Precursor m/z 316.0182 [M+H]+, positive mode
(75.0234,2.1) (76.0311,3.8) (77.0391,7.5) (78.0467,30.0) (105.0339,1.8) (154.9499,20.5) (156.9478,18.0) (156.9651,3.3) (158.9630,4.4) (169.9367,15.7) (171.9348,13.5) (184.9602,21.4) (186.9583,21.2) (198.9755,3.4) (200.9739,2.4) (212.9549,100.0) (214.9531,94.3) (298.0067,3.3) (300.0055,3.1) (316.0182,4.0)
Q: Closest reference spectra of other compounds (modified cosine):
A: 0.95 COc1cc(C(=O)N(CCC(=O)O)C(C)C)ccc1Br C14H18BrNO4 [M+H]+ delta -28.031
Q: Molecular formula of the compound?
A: C12H14BrNO4
Q: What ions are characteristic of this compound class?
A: 77.0391 = phenyl
Q: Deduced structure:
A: c1(C(=O)N(C)CCC(=O)O)ccc(Br)c(OC)c1
Q: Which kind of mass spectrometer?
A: Bruker timsTOF Pro 2
Q: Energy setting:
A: stepped 20/40/60 eV
Q: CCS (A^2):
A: 163.4
